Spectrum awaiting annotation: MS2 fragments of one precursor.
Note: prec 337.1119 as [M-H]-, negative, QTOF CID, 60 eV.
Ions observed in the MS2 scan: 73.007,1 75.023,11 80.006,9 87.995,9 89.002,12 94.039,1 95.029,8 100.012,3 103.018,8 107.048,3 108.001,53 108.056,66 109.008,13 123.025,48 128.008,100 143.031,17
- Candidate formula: C15H16F2N4O3
- Please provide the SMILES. COc1ccc(F)c(C(=O)NCC2CCC(c3ncn[nH]3)O2)c1F
